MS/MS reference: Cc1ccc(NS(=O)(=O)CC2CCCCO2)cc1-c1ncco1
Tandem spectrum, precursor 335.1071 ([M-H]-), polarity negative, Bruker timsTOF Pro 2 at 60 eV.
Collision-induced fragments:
above 30% of base peak: m/z 131.0611 173.0723
5-30%: m/z 129.0453 130.0535 145.0774 158.0482 171.0566 172.0641
CCS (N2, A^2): 182.6
